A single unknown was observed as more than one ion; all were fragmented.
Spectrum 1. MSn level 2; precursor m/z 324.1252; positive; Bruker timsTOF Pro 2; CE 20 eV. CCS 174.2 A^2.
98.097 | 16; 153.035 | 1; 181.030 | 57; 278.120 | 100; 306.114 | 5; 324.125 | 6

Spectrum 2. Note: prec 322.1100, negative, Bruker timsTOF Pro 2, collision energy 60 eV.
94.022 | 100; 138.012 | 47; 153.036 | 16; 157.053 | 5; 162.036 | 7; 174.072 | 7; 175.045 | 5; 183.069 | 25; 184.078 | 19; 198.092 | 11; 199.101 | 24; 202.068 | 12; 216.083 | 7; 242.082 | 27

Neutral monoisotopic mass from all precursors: 323.1179 from 324.1252 as [M+H]+, 323.1173 from 322.1100 as [M-H]-.
Formula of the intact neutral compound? C16H18FNO5
Annotated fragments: from the [M+H]+ precursor, 306.114 C16H17FNO4+, 278.120 C15H17FNO3+, 181.030 C9H6FO3+, 98.097 C6H12N+
Suggested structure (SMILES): COC(=O)c1cc(F)cc(C(=O)N2CCCC(C)C2C(=O)O)c1
Name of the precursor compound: 1-[3-fluoro-5-(methoxycarbonyl)benzoyl]-3-methylpiperidine-2-carboxylic acid
